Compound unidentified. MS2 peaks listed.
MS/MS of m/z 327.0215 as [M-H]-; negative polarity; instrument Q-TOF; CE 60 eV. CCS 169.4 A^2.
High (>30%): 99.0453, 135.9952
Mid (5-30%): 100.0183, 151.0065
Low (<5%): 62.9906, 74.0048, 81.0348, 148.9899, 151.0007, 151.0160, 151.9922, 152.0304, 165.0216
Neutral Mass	328.0285
Precursor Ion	C13H12ClN2O4S-
Fragments	135.9952 C7H3ClN-, 100.0183 C7H2N-, 99.0453 C5H7O2-
Formula	C13H13ClN2O4S
Groups	carboxylic acid; nitrile; sulfonamide; benzene ring; aryl chloride
Smiles	CC1(C)CN(S(=O)(=O)c2ccc(Cl)cc2C#N)C1C(=O)O
